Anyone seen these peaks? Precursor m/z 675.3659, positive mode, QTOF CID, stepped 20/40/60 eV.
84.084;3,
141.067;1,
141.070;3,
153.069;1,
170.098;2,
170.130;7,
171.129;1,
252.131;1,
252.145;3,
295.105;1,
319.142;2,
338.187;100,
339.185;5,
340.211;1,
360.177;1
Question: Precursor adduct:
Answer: [2M+H]+
Question: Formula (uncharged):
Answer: C20H23N3O2
Question: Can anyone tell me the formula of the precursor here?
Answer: C40H47N6O4+
Question: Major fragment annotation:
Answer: 338.187 C20H24N3O2+, 170.130 C8H16N3O+, 141.070 C11H9+
Question: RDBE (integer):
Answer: 11
Question: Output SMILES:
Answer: O=C(Cc1cccc2ccccc12)N1CCC(N2CCNC2=O)CC1
